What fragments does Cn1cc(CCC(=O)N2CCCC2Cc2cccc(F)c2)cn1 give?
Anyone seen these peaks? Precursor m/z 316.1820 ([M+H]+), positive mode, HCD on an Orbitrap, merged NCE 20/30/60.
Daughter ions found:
# + (<5%)
109.0757 [C6H9N2+], 137.0709 [C7H9N2O+]
# ++ (5-30%)
70.0649 [C4H8N+], 109.0445 [C7H6F+], 135.0602 [C9H8F+]
# +++ (>30%)
95.0601 [C5H7N2+], 180.1184 [C11H15FN+], 316.1821 [C18H23FN3O+]
